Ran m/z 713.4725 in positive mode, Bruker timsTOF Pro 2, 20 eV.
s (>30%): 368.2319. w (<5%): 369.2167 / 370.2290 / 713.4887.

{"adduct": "[2M+Na]+", "neutral_mass": "345.2416", "formula": "C20H31N3O2", "fragments": "368.2319 C20H31N3NaO2+", "rdbe": "7"}
